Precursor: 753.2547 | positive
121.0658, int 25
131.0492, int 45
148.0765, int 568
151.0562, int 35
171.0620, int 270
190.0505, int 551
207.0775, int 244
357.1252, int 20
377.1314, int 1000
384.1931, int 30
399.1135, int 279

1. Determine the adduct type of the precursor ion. [2M+H]+
2. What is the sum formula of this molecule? C19H18F2N2O4
3. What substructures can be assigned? amide, carbamate, benzene ring
4. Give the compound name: N-{1-[2-(difluoromethoxy)phenyl]ethyl}-3-(2-oxo-1,3-oxazolidin-3-yl)benzamide
5. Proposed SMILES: CC(NC(=O)c1cccc(N2CCOC2=O)c1)c1ccccc1OC(F)F
6. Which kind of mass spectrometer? Bruker timsTOF Pro 2
7. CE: stepped 20/40/60 eV
8. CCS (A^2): 257.2
